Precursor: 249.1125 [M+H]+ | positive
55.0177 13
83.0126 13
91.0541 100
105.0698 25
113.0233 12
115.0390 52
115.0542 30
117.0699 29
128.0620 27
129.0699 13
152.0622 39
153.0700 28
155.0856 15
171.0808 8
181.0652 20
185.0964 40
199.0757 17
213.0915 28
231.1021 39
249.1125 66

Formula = C14H16O4
Fragments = 231.1021 C14H15O3+, 185.0964 C13H13O+, 153.0700 C12H9+, 152.0622 C12H8+, 117.0699 C9H9+, 115.0542 C9H7+, 115.0390 C5H7O3+, 91.0541 C7H7+
Diagnostic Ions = 91.0541 = benzyl/tropylium
Np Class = Shikimates and Phenylpropanoids > Styrylpyrones > Kavalactones and derivatives
Smiles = COC1=CC(=O)OC(CCc2ccccc2)C1O
Name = (+)-Dihydrokawain-5-ol
Instrument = Orbitrap ID-X
Collision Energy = stepped or merged NCE 15/20/60
